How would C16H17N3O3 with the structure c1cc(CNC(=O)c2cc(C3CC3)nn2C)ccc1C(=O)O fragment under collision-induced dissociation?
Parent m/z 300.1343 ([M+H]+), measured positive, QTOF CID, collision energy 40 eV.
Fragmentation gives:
77.0389  5.9 "C6H5+" / 79.0548  3.3 "C6H7+" / 80.0501  2.7 / 81.0587  2.2 / 83.0608  6.3 "C4H7N2+" / 95.0612  51.6 "C5H7N2+" / 96.0814  2.5 / 107.0502  76.9 "C7H7O+" / 121.0772  3.7 "C7H9N2+" / 123.0562  9.3 "C6H7N2O+" / 123.0927  31.7 "C7H11N2+" / 132.0447  2.5 "C8H6NO+" / 135.0450  100.0 "C8H7O2+" / 149.0717  15.3 "C8H9N2O+" / 164.0832  2.8 "C8H10N3O+" / 272.1027  7.9 "C14H14N3O3+" / 282.1243  4.2 "C16H16N3O2+" / 300.1304  2.6
CCS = 181.9
